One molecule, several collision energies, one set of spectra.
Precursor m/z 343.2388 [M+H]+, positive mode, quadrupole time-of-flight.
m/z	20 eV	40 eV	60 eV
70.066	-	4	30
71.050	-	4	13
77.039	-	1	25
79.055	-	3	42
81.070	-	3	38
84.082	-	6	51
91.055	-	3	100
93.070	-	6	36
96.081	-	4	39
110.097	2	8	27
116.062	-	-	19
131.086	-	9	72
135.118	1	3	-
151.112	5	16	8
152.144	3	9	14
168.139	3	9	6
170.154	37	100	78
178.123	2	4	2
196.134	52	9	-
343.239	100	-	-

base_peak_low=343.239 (C21H31N2O2+); base_peak_high=91.055 (C7H7+)
FRAGMENTS	196.134 C11H18NO2+, 170.154 C10H20NO+, 152.144 C10H18N+, 151.112 C10H15O+, 131.086 C10H11+, 116.062 C9H8+, 110.097 C7H12N+, 96.081 C6H10N+
FORMULA	C21H30N2O2
SMILES	O=C(NCC1CCc2ccccc21)N1CCCC(C2CCCCO2)C1
